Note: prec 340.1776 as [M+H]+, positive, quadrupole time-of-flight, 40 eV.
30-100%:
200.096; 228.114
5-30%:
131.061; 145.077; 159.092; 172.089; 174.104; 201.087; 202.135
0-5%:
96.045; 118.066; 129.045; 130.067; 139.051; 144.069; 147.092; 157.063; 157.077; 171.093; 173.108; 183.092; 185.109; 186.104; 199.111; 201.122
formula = C18H21N5O2
smiles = Cc1cc(CNC(=O)N2CCCN(c3ccccc3C#N)CC2)no1
